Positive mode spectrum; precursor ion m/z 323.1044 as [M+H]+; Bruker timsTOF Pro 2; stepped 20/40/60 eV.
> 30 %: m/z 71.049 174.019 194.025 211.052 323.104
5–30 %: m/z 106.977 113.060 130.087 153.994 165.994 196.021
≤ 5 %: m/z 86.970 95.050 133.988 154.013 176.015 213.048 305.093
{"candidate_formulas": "C16H19O5P (+0.4 ppm), C13H17F3N2O2S (+2.6 ppm), C13H20FO6P (-3.2 ppm), C11H14N8O2S (+3.4 ppm), C9H20ClFN2O7 (+8.7 ppm); 68 CHNOPSFCl formulas within 10 ppm", "formula": "C13H17F3N2O2S", "smiles": "CCC(NC(=O)CC1CCCO1)c1nc(C(F)(F)F)cs1"}
